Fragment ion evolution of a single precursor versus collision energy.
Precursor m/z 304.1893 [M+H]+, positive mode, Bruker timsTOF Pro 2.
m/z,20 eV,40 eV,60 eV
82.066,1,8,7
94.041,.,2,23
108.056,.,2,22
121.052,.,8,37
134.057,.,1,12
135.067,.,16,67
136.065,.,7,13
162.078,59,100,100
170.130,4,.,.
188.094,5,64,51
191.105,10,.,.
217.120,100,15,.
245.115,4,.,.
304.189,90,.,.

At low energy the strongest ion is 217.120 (C10H13N6+), but at high energy 162.078 (C7H8N5+) outgrows it.
1. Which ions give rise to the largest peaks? 217.120 C10H13N6+; 191.105 C8H11N6+; 188.094 C9H10N5+; 162.078 C7H8N5+; 121.052 C5H5N4+
2. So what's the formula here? C14H21N7O
3. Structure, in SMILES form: CC(C)NC(=O)CN1CCN(c2nccn3cnnc23)CC1
